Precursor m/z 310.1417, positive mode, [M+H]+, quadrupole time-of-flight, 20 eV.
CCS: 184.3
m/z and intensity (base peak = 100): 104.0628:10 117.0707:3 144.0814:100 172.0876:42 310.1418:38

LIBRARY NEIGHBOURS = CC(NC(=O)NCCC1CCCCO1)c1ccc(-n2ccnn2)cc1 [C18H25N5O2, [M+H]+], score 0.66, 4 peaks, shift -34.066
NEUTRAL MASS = 309.1338
FORMULA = C15H15N7O
SMILES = n1ccnc(N)c1C(=O)NC(C)c1ccc(-n2ccnn2)cc1
